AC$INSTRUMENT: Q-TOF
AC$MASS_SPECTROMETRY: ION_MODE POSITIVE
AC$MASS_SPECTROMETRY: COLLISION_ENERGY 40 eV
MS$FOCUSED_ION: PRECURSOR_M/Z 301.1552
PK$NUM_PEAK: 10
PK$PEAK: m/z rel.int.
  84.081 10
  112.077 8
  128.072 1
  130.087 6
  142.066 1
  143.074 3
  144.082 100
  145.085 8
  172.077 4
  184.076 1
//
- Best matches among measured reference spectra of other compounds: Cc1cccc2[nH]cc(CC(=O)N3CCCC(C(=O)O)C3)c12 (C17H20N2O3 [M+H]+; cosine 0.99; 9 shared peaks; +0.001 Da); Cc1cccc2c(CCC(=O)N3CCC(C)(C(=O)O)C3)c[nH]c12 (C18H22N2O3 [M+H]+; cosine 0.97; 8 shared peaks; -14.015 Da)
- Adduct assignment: [M+H]+
- Give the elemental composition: C17H20N2O3
- Label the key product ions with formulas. 172.077 C11H10NO+; 144.082 C10H10N+; 143.074 C10H9N+; 130.087 C6H12NO2+; 112.077 C6H10NO+; 84.081 C5H10N+
- functional_groups: carboxylic acid, amide, benzene ring, indole, piperidine
- Annotation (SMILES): Cc1ccc2c(CC(=O)N3CCCC(C(=O)O)C3)c[nH]c2c1
